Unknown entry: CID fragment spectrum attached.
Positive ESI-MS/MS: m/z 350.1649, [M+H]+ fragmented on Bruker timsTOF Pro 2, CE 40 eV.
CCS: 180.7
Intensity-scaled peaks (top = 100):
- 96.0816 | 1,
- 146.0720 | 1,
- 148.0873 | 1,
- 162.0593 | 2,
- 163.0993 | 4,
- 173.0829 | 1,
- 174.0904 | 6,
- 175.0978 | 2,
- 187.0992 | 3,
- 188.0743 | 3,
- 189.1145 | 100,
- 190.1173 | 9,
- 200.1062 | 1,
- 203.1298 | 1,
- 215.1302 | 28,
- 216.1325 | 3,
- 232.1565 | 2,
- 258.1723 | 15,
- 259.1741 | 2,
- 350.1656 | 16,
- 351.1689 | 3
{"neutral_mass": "349.1572", "fragments": "258.1723 C14H20N5+, 215.1302 C12H15N4+, 189.1145 C10H13N4+, 163.0993 C8H11N4+", "formula": "C16H23N5O2S", "groups": "tertiary amine; aniline nitrogen; piperazine; pyrimidine", "smiles": "CCc1c[nH]c2ncnc(N3CCN(C4CCS(=O)(=O)C4)CC3)c12"}
